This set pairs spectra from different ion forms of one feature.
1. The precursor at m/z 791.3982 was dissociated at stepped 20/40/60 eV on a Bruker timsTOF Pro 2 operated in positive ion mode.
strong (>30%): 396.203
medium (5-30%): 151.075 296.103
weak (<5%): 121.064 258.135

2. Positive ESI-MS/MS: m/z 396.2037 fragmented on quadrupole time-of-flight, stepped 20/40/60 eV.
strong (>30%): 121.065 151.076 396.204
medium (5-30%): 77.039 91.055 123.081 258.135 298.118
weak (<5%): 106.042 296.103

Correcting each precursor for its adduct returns 395.1955 from 791.3982 as [2M+H]+; 395.1964 from 396.2037 as [M+H]+.
Proposed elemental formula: C21H25N5O3
Fragmentation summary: from the [M+H]+ precursor, 258.135 C13H16N5O+; 151.076 C9H11O2+; 123.081 C8H11O+; 121.065 C8H9O+; 91.055 C7H7+
Which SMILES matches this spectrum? COc1ccc(Cn2ncc3cc(C(=O)N4CCCNCC4)cnc32)c(OC)c1
